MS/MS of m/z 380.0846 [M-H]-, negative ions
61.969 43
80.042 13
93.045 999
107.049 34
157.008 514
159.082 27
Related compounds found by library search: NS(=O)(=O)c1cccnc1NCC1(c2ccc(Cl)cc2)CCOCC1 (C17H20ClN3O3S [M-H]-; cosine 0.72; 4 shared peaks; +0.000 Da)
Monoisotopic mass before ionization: 381.0914
Candidate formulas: C15H14ClF2N7O (+0.6 ppm), C17H20ClN3O3S (+1.3 ppm), C13H15F4N5O2S (+9.5 ppm); 152 CHNOPSFCl formulas within 10 ppm
Formula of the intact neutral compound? C17H20ClN3O3S
Top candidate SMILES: NS(=O)(=O)c1cccnc1NCC1(c2cccc(Cl)c2)CCOCC1
Which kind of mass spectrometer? Bruker timsTOF Pro 2
Which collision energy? 60 eV
Collision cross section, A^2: 184.8
